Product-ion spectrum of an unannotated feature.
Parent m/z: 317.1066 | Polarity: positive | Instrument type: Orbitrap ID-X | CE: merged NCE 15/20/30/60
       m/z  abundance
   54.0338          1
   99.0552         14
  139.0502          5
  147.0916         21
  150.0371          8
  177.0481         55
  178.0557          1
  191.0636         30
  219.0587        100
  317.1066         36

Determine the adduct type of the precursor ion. [M+H]+. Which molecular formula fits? C15H16N4O2S. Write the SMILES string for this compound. c1(C)cc(NC(=O)CSc2nc3cc(C)c(C)cc3[nH]2)no1. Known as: 2-[(5,6-dimethyl-1H-benzimidazol-2-yl)sulfanyl]-N-(5-methyl-1,2-oxazol-3-yl)acetamide.
